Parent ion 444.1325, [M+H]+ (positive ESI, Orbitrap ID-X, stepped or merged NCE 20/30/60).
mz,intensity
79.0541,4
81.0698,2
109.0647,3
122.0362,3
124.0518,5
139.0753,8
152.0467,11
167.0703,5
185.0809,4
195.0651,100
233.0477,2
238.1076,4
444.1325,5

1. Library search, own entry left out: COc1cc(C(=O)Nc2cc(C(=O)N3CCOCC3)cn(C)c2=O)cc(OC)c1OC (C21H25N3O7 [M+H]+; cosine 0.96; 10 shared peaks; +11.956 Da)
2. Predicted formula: C22H22ClN3O5
3. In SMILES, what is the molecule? COc1cc(C(=O)NCCn2nc(-c3ccc(Cl)cc3)ccc2=O)cc(OC)c1OC
